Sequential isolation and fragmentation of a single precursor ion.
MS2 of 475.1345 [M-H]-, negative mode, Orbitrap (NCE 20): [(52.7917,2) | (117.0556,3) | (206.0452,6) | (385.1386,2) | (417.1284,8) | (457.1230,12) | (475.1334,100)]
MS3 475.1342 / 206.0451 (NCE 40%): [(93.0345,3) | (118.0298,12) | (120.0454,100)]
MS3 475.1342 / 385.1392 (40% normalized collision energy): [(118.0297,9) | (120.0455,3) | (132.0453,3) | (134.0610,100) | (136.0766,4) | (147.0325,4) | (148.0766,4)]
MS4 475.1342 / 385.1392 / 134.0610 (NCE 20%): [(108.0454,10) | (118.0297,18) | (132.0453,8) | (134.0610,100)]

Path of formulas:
C22H23N2O10-, minus C12H15NO6 gives C10H8NO4-
C22H23N2O10-, minus C2H2O4 gives C20H21N2O6-, minus C12H13NO5 gives C8H8NO-
formula: C22H24N2O10
smiles: O=C(O)CN(CC(=O)O)c1ccccc1OCCOc1ccccc1N(CC(=O)O)CC(=O)O
name: BAPTA
